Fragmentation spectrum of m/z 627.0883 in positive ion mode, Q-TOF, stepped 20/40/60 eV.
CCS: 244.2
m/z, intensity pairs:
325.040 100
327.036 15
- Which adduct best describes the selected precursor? [2M+Na]+
- State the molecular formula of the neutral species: C12H15ClN2O3S
